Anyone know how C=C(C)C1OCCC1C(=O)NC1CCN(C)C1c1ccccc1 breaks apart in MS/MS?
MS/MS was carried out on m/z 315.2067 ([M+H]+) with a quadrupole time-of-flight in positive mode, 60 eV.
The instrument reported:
91.055:85[C7H7+] 115.055:100[C9H7+] 117.070:92[C9H9+] 128.060:82 129.070:59[C10H9+] 143.074:39[C10H9N+] 158.097:59[C11H12N+] 160.113:51[C11H14N+]
Ion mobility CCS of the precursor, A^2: 180.5
